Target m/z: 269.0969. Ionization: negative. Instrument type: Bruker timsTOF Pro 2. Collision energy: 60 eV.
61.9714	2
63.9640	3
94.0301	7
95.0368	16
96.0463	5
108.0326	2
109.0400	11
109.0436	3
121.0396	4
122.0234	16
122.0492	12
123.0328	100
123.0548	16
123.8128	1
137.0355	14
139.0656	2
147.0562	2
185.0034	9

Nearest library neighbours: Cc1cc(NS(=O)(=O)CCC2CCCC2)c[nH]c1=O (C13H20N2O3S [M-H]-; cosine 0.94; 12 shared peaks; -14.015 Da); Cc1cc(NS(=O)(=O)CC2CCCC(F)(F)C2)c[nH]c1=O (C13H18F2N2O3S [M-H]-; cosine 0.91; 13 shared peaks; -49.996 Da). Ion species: [M-H]-. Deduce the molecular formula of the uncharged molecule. C12H18N2O3S. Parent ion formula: C12H17N2O3S-. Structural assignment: C(CC1(C)CC1)S(=O)(=O)Nc1c[nH]c(=O)c(C)c1.
